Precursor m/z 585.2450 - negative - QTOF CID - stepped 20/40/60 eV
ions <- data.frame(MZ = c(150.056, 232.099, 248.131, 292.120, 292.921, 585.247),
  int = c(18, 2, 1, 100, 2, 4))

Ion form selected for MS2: [2M-H]-
Neutral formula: C15H19NO5
Write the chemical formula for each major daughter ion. 292.120 C15H18NO5-, 150.056 C8H8NO2-
Structure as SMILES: Cc1ccc(C(=O)NC2(CC(=O)O)CCOCC2)cc1O
